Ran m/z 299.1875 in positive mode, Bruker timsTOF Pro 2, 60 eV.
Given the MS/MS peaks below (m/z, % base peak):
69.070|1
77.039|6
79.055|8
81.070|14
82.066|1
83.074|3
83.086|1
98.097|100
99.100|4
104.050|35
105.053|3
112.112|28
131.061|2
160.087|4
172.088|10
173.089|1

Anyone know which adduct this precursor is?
[M+H]+
What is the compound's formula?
C17H22N4O
Which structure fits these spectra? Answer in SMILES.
Cc1nc(-c2ccccc2)n(CC(=O)N2CCCCCC2)n1
